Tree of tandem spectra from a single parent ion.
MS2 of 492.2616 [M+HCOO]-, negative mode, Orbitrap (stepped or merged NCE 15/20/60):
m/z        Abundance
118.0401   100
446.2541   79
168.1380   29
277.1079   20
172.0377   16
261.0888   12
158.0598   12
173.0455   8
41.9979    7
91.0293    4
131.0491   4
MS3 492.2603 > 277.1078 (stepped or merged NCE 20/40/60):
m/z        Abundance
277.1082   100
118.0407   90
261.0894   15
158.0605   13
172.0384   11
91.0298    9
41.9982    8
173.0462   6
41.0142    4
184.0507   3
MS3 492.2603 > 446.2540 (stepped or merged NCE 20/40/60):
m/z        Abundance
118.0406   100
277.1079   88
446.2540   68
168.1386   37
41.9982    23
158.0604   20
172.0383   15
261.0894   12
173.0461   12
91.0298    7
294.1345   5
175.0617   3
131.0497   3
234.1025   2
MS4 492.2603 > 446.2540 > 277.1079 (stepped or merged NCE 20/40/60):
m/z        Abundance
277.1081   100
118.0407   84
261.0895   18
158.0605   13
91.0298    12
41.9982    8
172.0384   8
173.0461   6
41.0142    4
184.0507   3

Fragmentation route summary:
C27H34N5O4- -(C11H21NO3)-> C16H13N4O-
C27H34N5O4- -(CH2O2)-> C26H32N5O2- -(C10H19NO)-> C16H13N4O-
Provide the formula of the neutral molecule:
C26H33N5O2
Any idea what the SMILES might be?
CC(C)C1CCC(C(=O)NC(Cc2ccccc2)C(=O)NCc2nnc3ccccn23)CC1
